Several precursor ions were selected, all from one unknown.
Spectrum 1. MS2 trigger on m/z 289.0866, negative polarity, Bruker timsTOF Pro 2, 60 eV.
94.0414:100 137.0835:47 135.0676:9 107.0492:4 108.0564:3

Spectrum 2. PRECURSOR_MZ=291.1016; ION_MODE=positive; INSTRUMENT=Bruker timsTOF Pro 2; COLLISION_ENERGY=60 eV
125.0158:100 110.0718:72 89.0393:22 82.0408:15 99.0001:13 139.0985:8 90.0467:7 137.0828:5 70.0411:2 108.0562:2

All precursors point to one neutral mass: 290.0939 from 289.0866 as [M-H]-, 290.0943 from 291.1016 as [M+H]+.
Q: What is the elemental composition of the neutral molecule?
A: C14H15ClN4O
Q: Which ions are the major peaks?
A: from the [M+H]+ precursor, 139.0985 C6H11N4+, 125.0158 C7H6Cl+, 110.0718 C5H8N3+, 89.0393 C7H5+, 82.0408 C3H4N3+
Q: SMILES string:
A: O=C(Cc1ccc(Cl)cc1)N1CCC(c2nnc[nH]2)C1
